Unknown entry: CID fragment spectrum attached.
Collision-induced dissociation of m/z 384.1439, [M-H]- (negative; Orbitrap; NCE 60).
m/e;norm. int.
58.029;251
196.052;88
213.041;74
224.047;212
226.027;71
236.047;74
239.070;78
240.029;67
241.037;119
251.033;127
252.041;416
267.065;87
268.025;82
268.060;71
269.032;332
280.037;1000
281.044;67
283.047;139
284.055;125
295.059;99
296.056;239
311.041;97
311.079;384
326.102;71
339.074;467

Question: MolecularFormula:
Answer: C21H23NO6
Question: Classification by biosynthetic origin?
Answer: Alkaloids > Tyrosine alkaloids
Question: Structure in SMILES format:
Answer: COc1c(O)cc2c(c1OC)-c1ccc(OC)c(=O)cc1C(NC(C)=O)CC2
Question: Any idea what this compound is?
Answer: 3-Desmethylcolchicine
Question: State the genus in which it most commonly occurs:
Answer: Colchicum
